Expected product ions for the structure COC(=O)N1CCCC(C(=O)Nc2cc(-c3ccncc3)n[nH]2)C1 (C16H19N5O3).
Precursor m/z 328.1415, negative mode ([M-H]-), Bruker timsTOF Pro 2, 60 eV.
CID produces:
185.048	999	C9H5N4O-
159.068	906	C8H7N4-
171.068	230	C9H7N4-
169.051	85	C9H5N4-
102.035	84
158.060	64
238.085	37
129.044	32
158.057	31
78.034	30	C5H4N-
237.081	27
209.083	24	C12H9N4-
CCS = 186.0
